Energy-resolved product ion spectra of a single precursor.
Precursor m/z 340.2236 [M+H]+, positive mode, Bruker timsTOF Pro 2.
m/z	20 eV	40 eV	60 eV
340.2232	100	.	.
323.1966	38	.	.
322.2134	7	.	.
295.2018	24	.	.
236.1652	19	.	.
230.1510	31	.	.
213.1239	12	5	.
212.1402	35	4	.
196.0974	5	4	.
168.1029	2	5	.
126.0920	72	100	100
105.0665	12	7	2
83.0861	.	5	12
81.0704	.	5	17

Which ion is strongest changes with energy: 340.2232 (C17H30N3O4+) at the low end, 126.0920 (C7H12NO+) at the high end.
{"fragments": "323.1966 C17H27N2O4+, 295.2018 C16H27N2O3+, 236.1652 C14H22NO2+, 230.1510 C10H20N3O3+, 213.1239 C10H17N2O3+, 212.1402 C10H18N3O2+, 126.0920 C7H12NO+, 105.0665 C3H9N2O2+", "formula": "C17H29N3O4", "smiles": "C1CCC(CC(=O)NC2CCC(C(=O)NCC(O)C(N)=O)CC2)C1"}
